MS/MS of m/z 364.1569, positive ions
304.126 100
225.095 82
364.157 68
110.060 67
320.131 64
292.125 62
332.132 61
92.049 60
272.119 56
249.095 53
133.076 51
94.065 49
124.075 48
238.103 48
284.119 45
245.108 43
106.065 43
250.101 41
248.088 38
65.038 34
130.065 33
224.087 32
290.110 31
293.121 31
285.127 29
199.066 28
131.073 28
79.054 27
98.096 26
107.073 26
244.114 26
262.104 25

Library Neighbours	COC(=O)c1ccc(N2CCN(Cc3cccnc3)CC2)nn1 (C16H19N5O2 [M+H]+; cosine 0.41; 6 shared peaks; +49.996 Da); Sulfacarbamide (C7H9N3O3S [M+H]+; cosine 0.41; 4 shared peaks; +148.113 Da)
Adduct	[M+H]+
Candidate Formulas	C20H18FN5O (+0.2 ppm), C12H19F6N5O (+0.7 ppm), C12H28ClFN3O4P (+1.7 ppm), C10H24F3N7S2 (+2.6 ppm); 37 CHNOPSFCl formulas within 5 ppm
Formula	C20H18FN5O
Rdbe	14
Smiles	Cc1cccc(-c2[nH]ncc2-c2ccc(F)c(-c3cnn(CCO)c3)c2)n1
Instrument	Orbitrap ID-X
Collision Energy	60% (normalized)
